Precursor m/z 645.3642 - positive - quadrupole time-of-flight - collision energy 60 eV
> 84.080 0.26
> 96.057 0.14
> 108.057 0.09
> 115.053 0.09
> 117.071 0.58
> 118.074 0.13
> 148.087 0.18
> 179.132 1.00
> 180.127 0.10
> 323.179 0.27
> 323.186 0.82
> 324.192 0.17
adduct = [2M+H]+
formula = C19H22N4O
diagnostic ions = 84.080 = tetrahydropyridinium (piperidine type)
smiles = O=C(C1CCc2ccccc21)N1CCC(Nc2cccnn2)CC1
